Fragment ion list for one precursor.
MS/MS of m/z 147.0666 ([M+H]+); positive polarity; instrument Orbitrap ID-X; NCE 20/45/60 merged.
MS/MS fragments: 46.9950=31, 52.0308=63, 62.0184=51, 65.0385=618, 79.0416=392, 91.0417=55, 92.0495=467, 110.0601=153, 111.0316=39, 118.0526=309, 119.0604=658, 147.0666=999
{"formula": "C7H6N4", "smiles": "c1cncc(-c2cn[nH]n2)c1"}
